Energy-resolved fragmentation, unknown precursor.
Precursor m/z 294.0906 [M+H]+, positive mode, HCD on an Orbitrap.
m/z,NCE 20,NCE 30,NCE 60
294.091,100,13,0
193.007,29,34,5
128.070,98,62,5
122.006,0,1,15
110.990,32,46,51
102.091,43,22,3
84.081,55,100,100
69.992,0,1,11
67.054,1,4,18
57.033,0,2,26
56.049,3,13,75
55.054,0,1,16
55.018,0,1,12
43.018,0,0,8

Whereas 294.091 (C13H16N3O3S+) is the most intense fragment under gentle conditions, 84.081 (C5H10N+) prevails under harsh ones.
Which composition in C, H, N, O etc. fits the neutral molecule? C13H15N3O3S
Structure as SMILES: O=C(Nc1cc(-c2cccs2)on1)N1CCC(O)CC1
